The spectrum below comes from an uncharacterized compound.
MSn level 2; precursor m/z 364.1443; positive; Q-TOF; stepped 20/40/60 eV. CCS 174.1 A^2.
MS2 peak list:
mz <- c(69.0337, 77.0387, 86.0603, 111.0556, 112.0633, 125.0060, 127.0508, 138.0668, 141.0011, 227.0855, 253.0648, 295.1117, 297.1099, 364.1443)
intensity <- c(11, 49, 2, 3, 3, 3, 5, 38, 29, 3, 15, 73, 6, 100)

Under [M+H]+, neutral M equals 364.1443 - 1.0073 = 363.1370 Da.
Candidates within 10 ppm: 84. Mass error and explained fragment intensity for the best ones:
C14H15F2N9O +0.7 ppm, 100%
C16H21N5O3S +1.4 ppm, 100%
C13H22FN5O4S -1.7 ppm, 100%
C14H23FN3O5P +3.0 ppm, 100%
C13H19F2N5O5 +4.4 ppm, 100%
Equal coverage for C16H21N5O3S and C14H15F2N9O in the MS/MS; the formula we report is C16H21N5O3S (+1.4 ppm, RDBE 9).
Observed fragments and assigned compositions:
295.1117 C14H19N2O3S+, loss of C2H3N3
253.0648 C11H13N2O3S+, loss of C5H9N3
141.0011 C6H5O2S+, loss of C10H17N5O
138.0668 C6H8N3O+, loss of C10H14N2O2S
77.0387 C6H5+, loss of C10H17N5O3S; phenyl
69.0337 C4H5O+, loss of C12H17N5O2S
Taken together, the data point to CC(Cn1cncn1)C(=O)N1CCN(S(=O)(=O)c2ccccc2)CC1 (C16H21N5O3S).
